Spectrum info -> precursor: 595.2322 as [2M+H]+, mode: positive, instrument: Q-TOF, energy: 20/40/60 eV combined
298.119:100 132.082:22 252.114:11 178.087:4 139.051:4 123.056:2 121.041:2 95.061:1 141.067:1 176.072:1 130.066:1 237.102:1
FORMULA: C16H15N3O3
SMILES: O=C(O)C1c2ccccc2CCN1C(=O)Cc1cncnc1
